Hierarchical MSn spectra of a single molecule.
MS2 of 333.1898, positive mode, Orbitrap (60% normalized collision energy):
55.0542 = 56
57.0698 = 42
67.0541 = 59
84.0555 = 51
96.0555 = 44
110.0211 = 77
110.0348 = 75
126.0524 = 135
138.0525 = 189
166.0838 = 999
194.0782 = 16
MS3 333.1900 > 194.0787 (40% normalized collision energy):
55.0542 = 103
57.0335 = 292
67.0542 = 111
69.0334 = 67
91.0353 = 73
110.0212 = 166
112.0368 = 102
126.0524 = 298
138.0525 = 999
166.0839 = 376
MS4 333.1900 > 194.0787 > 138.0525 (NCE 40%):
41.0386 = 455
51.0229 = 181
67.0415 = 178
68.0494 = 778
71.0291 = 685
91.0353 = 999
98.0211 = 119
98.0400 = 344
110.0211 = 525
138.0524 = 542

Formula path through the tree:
C15H24F3N4O+ -(C7H13N3)-> C8H11F3NO+ -(C3H4O)-> C5H7F3N+
ADDUCT	[M+H]+
FORMULA	C15H23F3N4O
SMILES	CC(C)(C)n1cc(NC(=O)C2CCCN(CC(F)(F)F)C2)cn1
